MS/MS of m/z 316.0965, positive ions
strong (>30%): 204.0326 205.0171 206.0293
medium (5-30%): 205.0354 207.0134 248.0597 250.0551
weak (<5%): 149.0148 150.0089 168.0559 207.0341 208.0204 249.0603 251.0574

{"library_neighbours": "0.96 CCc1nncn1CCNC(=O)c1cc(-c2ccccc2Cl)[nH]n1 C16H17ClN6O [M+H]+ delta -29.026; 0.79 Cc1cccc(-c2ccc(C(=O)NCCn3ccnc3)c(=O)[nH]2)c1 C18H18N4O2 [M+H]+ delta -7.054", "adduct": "[M+H]+", "formula": "C15H14ClN5O", "precursor_ion": "C15H15ClN5O+", "rdbe": "11", "smiles": "O=C(NCCn1ccnc1)c1cc(-c2ccccc2Cl)[nH]n1", "instrument": "Bruker timsTOF Pro 2", "collision_energy": "40 eV", "ccs": "177.9"}
